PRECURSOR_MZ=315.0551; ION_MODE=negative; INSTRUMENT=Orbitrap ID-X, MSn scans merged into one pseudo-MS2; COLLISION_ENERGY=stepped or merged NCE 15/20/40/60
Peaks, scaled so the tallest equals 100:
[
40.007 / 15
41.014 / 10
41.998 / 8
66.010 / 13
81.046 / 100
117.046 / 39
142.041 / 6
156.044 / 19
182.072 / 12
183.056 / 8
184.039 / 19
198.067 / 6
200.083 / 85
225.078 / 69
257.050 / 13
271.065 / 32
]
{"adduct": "[M-H]-", "candidate_formulas": "C13H14ClFN2O4 (-0.7 ppm), C14H12N4O3S (-2.0 ppm), C7H15ClFN6O3P (+2.5 ppm), C15H18Cl2O3 (-2.9 ppm), C7H14F5N2O4P (+3.9 ppm); 35 CHNOPSFCl formulas within 5 ppm", "formula": "C14H12N4O3S", "precursor_ion": "C14H11N4O3S-", "fragments": "271.065 C13H11N4OS-, 257.050 C12H9N4OS-, 225.078 C12H9N4O-, 184.039 C9H4N4O-, 41.998 CNO-", "neutral_losses": "CO2 (carbon dioxide) to 271.065", "smiles": "C=CCn1c(=O)c2ccccc2n2c(SCC(=O)O)nnc12"}
